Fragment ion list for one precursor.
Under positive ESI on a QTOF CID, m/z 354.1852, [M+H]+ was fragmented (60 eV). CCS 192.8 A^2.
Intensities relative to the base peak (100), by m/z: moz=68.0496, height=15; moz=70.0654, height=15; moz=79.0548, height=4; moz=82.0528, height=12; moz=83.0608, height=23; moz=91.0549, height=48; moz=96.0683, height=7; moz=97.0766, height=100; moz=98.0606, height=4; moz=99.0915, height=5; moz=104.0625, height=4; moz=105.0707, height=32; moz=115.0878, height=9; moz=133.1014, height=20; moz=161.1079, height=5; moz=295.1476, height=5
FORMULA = C17H27N3O3S
GROUPS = amide; tertiary amine; sulfonamide; benzene ring; piperazine
SMILES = CCC(C)c1ccc(S(=O)(=O)N2CCN(CCC(N)=O)CC2)cc1
